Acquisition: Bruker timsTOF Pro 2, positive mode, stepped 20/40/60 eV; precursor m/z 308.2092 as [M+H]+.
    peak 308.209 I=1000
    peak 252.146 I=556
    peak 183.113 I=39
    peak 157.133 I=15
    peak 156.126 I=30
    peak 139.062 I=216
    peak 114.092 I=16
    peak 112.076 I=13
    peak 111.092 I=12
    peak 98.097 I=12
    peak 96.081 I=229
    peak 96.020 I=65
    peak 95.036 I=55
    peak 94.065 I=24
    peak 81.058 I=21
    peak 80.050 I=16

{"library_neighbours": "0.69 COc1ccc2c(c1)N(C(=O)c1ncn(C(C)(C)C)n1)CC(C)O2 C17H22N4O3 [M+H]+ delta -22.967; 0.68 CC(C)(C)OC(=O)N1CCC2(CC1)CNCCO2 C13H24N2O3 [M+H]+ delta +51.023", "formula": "C15H25N5O2", "fragments": "252.146 C11H18N5O2+; 183.113 C9H15N2O2+; 139.062 C5H7N4O+; 96.081 C6H10N+; 96.020 C3H2N3O+; 95.036 C3H3N4+", "name": "1-tert-butyl-3-{6-methyl-octahydro-2H-pyrido[4,3-b][1,4]oxazine-4-carbonyl}-1H-1,2,4-triazole", "smiles": "CN1CCC2OCCN(C(=O)c3ncn(C(C)(C)C)n3)C2C1"}
